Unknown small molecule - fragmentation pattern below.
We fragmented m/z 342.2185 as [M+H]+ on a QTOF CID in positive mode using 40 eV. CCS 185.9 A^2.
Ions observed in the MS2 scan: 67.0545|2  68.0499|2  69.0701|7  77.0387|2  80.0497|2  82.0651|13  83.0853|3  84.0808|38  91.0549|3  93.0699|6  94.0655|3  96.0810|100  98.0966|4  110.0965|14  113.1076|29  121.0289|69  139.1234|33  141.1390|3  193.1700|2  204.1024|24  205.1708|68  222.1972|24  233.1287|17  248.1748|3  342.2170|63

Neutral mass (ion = [M+H]+): 342.2185 - 1.0073 = 341.2112 Da.
Q: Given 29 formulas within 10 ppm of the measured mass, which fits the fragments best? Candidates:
C17H28FN3O3 -0.7 ppm, 91%
C20H27N3O2 +2.6 ppm, 99%
C17H31N3O2S -7.3 ppm, 91%
C20H27N3O2 was retained as the molecular formula: +2.6 ppm, RDBE 9, best fragment agreement.
Observed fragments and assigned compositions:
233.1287 C13H17N2O2+, loss of C7H11N
222.1972 C13H24N3+, loss of C7H4O2
205.1708 C13H21N2+, loss of C7H7NO2
204.1024 C12H14NO2+, loss of C8H14N2
139.1234 C8H15N2+, loss of C12H13NO2
121.0289 C7H5O2+, loss of C13H23N3
113.1076 C6H13N2+, loss of C14H15NO2
96.0810 C6H10N+, loss of C14H18N2O2
84.0808 C5H10N+, loss of C15H18N2O2; tetrahydropyridinium (piperidine type)
Fragments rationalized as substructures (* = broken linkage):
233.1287 *N1CCC2(CC1)CNC(=O)c1ccccc1O2
222.1972 *NCC1(*)CCN(CC(C)(C)CCC#N)CC1
205.1708 *CC1(*)CCN(CC(C)(C)CCC#N)CC1
121.0289 *Oc1ccccc1C(*)=O
All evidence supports C20H27N3O2 with the connectivity CC(C)(CCC#N)CN1CCC2(CC1)CNC(=O)c1ccccc1O2.
